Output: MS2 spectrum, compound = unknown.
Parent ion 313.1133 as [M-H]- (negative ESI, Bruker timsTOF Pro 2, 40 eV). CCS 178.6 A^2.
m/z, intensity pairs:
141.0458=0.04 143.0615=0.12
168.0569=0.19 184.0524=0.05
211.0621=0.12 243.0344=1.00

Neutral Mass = 314.1201
Precursor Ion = C16H17N4OS-
Fragments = 243.0344 C11H7N4OS-, 211.0621 C11H7N4O-
Formula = C16H18N4OS
Rdbe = 10
Groups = thioether; benzene ring; pyrazole; pyrimidine
Smiles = CC(C)C(C)Sc1nc2c(cnn2-c2ccccc2)c(=O)[nH]1
